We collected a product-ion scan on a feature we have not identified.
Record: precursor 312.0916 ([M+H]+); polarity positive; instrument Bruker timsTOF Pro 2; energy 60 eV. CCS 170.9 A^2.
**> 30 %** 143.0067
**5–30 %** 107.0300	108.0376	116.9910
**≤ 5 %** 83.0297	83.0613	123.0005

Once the [M+H]+ adduct is accounted for, M = 312.0916 - 1.0073 = 311.0843 Da.
Formula: C14H15ClFN3O2, +2.1 ppm, RDBE 8 (one of 52 candidates at 10 ppm).
How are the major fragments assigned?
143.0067 C7H5ClF+, loss of C7H11N3O2
108.0376 C7H5F+, loss of C7H11ClN3O2
107.0300 C7H4F+, loss of C7H12ClN3O2
Matched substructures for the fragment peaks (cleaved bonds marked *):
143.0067 *Cc1cc(F)ccc1Cl
108.0376 *Cc1cc(F)ccc1*
107.0300 *Cc1cc(F)ccc1*
Result: 8-[(2-chloro-5-fluorophenyl)methyl]-octahydro-1H-[1,4]diazino[1,2-a]pyrazine-3,4-dione | C14H15ClFN3O2 | C12CNC(=O)C(=O)N1CCN(Cc1cc(F)ccc1Cl)C2
